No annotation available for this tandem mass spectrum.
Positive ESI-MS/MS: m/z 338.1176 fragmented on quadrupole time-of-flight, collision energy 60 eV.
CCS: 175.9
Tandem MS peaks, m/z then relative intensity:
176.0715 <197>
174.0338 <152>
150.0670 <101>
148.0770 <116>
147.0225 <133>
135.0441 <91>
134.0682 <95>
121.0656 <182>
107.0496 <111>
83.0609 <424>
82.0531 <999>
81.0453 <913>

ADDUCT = [M+H]+
FORMULA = C15H19N3O4S
RDBE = 8
SMILES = COc1cc2c(cc1OC)CN(S(=O)(=O)c1ccnn1C)CC2
